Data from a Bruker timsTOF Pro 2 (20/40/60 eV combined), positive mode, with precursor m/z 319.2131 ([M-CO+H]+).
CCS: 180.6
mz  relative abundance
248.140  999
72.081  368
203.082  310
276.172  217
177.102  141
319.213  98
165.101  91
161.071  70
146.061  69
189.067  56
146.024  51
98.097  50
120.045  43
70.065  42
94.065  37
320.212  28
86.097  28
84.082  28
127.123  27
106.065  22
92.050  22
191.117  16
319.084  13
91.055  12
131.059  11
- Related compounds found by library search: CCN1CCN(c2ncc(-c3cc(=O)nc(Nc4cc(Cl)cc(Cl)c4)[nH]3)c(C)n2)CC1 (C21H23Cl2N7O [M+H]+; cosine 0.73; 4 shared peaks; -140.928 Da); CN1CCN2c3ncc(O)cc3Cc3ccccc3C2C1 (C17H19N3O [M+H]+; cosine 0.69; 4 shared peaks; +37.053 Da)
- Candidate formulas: C18H26N4O3 (+0.7 ppm), C13H29F3N4OS (-2.0 ppm), C13H26F4N4O2 (+4.5 ppm), C12H28F2N4O5 (-5.9 ppm); 28 CHNOPSFCl formulas within 10 ppm
- What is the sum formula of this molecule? C18H26N4O3
- What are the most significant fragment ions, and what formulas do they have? 276.172 C15H22N3O2+, 248.140 C13H18N3O2+, 203.082 C11H11N2O2+, 177.102 C10H13N2O+, 72.081 C4H10N+
- Tentative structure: CCNC(=O)c1cccc(NC(=O)CN2CCCNC(=O)C2CC)c1
